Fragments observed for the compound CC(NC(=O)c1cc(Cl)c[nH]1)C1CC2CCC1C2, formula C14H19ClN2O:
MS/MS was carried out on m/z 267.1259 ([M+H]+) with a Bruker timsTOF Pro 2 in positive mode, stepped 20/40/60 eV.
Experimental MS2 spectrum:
{"mz_array": [67.055,79.054,81.070,102.011,123.117,127.990,145.017,267.127],
 "intensity_array": [16,22,100,19,40,20,47,43],
 "label": ["C5H7+","C6H7+","C6H9+","C4H5ClN+","C9H15+","C5H3ClNO+","C5H6ClN2O+","C14H20ClN2O+"]}
